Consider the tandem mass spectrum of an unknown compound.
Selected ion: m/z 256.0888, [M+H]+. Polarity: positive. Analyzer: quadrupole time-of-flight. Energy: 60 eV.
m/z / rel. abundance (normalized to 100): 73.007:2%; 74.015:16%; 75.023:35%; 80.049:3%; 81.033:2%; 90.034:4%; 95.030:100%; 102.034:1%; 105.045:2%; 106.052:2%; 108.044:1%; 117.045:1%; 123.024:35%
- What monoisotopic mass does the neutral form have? 255.0808
- What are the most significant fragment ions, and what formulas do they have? 123.024 C7H4FO+, 95.030 C6H4F+, 90.034 C6H4N+, 75.023 C6H3+
- Neutral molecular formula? C14H10FN3O
- Notes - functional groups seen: amide, benzene ring, pyrazole, aryl fluoride
- Assigned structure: O=C(Nc1ccc2cn[nH]c2c1)c1ccccc1F
